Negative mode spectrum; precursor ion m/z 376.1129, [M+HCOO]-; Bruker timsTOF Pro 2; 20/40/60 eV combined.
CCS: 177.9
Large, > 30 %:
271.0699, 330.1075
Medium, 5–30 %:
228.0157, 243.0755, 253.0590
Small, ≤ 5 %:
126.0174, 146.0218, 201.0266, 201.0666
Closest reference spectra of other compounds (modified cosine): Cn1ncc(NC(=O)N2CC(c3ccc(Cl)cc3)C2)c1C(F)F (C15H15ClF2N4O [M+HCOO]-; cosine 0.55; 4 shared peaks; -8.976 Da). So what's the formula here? C14H16F3N3O3. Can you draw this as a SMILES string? NC(=O)CC1(O)CCCN(C(=O)c2cccc(C(F)(F)F)n2)C1. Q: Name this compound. 2-{3-hydroxy-1-[6-(trifluoromethyl)pyridine-2-carbonyl]piperidin-3-yl}acetamide.
